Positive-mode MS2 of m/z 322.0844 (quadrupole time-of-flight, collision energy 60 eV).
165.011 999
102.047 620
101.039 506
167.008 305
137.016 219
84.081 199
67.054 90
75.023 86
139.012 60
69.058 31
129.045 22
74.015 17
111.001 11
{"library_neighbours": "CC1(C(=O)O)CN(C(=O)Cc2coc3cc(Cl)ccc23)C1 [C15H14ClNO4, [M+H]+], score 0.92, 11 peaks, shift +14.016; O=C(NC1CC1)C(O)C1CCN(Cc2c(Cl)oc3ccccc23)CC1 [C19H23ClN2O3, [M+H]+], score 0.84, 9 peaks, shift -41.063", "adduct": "[M+H]+", "neutral_mass": "321.0768", "formula": "C16H16ClNO4", "precursor_ion": "C16H17ClNO4+", "fragments": "165.011 C9H6ClO+, 102.047 C8H6+, 101.039 C8H5+", "rdbe": "9", "groups": "carboxylic acid, amide, benzene ring, furan, aryl chloride", "smiles": "O=C(Cc1coc2cc(Cl)ccc12)NC(CC1CC1)C(=O)O"}
